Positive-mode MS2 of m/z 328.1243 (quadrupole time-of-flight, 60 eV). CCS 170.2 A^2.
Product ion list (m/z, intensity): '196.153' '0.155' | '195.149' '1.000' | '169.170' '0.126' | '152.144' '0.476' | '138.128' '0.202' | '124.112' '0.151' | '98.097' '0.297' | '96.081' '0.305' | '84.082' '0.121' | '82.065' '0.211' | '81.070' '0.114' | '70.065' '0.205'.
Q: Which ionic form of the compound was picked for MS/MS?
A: [M+H]+
Q: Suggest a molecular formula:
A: C15H22ClN3OS
Q: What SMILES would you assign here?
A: C1CC(C2CCN(C(=O)Nc3ccsc3Cl)C2)CCN1C
